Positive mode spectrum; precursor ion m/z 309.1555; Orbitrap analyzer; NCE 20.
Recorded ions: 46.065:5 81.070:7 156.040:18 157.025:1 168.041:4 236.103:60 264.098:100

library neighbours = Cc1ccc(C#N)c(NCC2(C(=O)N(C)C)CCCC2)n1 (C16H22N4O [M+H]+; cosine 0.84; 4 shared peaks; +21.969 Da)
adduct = [M+H]+
candidate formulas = C12H22F2N4OS (0.0 ppm), C14H20N4O4 (-0.8 ppm), C9H21ClN8O2 (+2.0 ppm), C15H21FN4S (+3.7 ppm); 12 CHNOPSFCl formulas within 5 ppm
formula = C14H20N4O4
fragments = 264.098 C12H14N3O4+, 236.103 C11H14N3O3+, 156.040 C5H6N3O3+
smiles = CN(C)C(=O)C1(CNC(=O)c2cc(C(=O)O)[nH]n2)CCCC1
